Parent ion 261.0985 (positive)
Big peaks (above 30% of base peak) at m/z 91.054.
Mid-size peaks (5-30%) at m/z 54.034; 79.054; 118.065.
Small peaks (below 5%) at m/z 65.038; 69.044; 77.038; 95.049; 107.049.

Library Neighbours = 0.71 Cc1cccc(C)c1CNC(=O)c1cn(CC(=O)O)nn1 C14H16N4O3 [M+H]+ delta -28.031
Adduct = [M+H]+
Formula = C12H12N4O3
Fragments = 118.065 C8H8N+, 91.054 C7H7+, 79.054 C6H7+, 54.034 C3H4N+
Diagnostic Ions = 91.054 = benzyl/tropylium
Class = Organic 1,3-dipolar compounds > Allyl-type 1,3-dipolar organic compounds > Organic nitro compounds
Smiles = N(Cc1ccccc1)C(=O)Cn1ccnc1[N+](=O)[O-]
Name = Benznidazole
Instrument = Orbitrap ID-X
Collision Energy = NCE 60
